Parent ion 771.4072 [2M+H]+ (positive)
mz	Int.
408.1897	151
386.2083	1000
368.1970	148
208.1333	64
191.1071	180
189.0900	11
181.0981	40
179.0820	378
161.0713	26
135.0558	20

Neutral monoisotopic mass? 385.2002
Which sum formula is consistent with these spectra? C21H27N3O4
Major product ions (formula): 386.2083 C21H28N3O4+; 368.1970 C21H26N3O3+; 208.1333 C12H18NO2+; 191.1071 C12H15O2+; 179.0820 C9H11N2O2+
Hydrogen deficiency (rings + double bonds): 10
Structure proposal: COc1cc(CC2CN(C(=O)c3n[nH]c4c3CC(C)OC4C)C2)cc(OC)c1
Instrument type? Bruker timsTOF Pro 2
Which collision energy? 20/40/60 eV combined
CCS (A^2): 272.2
